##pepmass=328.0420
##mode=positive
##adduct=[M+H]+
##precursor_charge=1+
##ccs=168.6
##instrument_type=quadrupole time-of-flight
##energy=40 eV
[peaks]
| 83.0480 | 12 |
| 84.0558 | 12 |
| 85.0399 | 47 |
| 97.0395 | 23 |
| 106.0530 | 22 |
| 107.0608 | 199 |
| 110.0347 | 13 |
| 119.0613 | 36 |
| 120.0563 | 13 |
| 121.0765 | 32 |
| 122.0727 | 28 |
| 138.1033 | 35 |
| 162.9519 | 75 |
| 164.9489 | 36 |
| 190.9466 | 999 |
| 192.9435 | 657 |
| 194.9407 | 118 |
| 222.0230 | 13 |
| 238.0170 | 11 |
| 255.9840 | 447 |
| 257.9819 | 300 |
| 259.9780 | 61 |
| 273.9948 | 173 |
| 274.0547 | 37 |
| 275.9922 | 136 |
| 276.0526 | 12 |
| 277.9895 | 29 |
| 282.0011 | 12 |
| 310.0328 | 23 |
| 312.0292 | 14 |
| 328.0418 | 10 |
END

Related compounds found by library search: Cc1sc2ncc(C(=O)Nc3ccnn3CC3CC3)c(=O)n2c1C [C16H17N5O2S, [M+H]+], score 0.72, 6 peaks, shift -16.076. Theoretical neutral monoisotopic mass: 327.0341. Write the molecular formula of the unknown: C14H12Cl2FN3O. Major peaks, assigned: 273.9948 C10H7Cl2FN3O+; 255.9840 C10H5Cl2FN3+; 190.9466 C7H2Cl2FO+; 162.9519 C6H2Cl2F+; 107.0608 C6H7N2+. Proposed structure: O=C(Nc1nccn1CC1CC1)c1cc(F)c(Cl)cc1Cl.
